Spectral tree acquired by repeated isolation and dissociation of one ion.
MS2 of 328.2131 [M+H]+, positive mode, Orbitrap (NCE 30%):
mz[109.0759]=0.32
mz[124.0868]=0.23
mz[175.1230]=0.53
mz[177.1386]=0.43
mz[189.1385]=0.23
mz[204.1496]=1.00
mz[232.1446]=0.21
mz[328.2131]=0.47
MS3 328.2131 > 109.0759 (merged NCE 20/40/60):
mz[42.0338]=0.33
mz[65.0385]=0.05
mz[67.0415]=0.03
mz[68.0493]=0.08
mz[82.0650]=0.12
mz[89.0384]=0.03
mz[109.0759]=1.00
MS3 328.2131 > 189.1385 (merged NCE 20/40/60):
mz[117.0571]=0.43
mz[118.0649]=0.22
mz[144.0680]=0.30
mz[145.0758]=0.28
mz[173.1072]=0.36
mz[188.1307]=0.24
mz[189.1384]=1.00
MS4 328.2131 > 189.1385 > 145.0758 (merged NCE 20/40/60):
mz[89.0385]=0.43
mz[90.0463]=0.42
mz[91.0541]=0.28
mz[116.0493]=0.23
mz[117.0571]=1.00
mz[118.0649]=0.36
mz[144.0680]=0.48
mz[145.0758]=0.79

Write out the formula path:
C18H26N5O+ -(C12H17N3O)-> C6H9N2+
{"formula": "C18H25N5O", "smiles": "CCN(CC)c1ccc(C=NNC(=O)Cn2nc(C)cc2C)cc1"}
